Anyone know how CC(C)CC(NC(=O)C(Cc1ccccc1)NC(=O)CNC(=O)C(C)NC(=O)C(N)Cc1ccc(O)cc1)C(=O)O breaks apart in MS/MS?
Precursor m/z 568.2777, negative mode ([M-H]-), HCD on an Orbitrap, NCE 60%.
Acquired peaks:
[73.0403,30][C2H5N2O-]  [87.0560,12][C3H7N2O-]  [109.0404,43][C5H5N2O-]  [119.0499,13][C8H7O-]  [126.0670,37][C5H8N3O-]  [127.0510,15][C5H7N2O2-]  [130.0871,80][C6H12NO2-]  [144.0776,100][C5H10N3O2-]  [179.0825,12][C9H11N2O2-]  [183.0885,47][C7H11N4O2-]  [216.1388,13][C14H18NO-]  [250.1194,14][C12H16N3O3-]
